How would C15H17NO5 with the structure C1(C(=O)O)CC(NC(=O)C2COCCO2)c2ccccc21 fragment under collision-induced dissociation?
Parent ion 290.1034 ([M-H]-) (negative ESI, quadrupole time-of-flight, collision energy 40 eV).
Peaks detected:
72.9940,4|86.0255,9 "C3H4NO2-"|101.0243,4 "C4H5O3-"
115.0550,62 "C9H7-"|130.0525,100 "C5H8NO3-"|143.0489,4 "C10H7O-"
156.0459,2 "C10H6NO-"|156.0817,7 "C11H10N-"|184.0768,14 "C12H10NO-"
202.0873,18 "C12H12NO2-"|246.1130,11 "C14H16NO3-"
Ion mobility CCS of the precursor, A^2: 169.0
